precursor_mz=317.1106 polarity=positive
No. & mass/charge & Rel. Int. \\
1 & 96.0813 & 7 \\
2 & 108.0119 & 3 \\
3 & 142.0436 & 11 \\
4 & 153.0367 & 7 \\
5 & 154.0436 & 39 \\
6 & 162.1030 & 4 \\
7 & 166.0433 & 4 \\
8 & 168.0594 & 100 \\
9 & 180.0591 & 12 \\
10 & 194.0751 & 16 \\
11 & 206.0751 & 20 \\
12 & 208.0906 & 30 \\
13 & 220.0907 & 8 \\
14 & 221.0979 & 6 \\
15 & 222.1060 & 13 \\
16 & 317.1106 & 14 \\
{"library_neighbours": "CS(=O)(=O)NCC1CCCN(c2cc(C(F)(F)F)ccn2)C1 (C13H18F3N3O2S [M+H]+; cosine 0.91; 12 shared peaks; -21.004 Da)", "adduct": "[M+H]+", "candidate_formulas": "C12H20N4O2S2 (+1.8 ppm), C9H21FN4O3S2 (-1.9 ppm), C12H20F3O4P (-5.7 ppm); 60 CHNOPSFCl formulas within 10 ppm", "formula": "C12H20N4O2S2", "fragments": "222.1060 C11H16N3S+, 208.0906 C10H14N3S+, 206.0751 C10H12N3S+, 194.0751 C9H12N3S+, 180.0591 C8H10N3S+, 168.0594 C7H10N3S+, 154.0436 C6H8N3S+, 142.0436 C5H8N3S+", "rdbe": "5", "smiles": "CSc1cnc(N2CCCC(CNS(C)(=O)=O)C2)nc1", "name": "N-({1-[5-(methylsulfanyl)pyrimidin-2-yl]piperidin-3-yl}methyl)methanesulfonamide", "instrument": "Bruker timsTOF Pro 2", "collision_energy": "40 eV", "ccs": "169.8"}
